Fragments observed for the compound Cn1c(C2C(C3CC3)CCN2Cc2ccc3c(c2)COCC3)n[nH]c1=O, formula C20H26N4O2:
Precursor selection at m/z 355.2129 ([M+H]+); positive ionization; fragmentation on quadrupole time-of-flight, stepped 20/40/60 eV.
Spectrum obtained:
strong (>30%): 117.071 [C9H9+] 256.171 [C17H22NO+] 147.081 [C10H11O+]
medium (5-30%): 115.055 [C9H7+] 355.214 [C20H27N4O2+] 91.055 [C7H7+]
weak (<5%): 110.097 [C7H12N+] 246.125
Ion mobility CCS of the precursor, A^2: 185.2
